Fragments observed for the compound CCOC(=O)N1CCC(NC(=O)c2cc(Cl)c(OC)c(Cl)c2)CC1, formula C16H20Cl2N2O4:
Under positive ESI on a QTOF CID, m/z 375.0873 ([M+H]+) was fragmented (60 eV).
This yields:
75.023	5
84.081	6	C5H10N+
108.985	11	C6H2Cl+
111.000	60	C6H4Cl+
112.007	23	C6H5Cl+
131.953	6	C5H2Cl2+
144.961	44	C6H3Cl2+
159.948	44	C6H2Cl2O+
172.967	10
174.971	7	C7H5Cl2O+
187.944	21	C7H2Cl2O2+
202.967	100	C8H5Cl2O2+
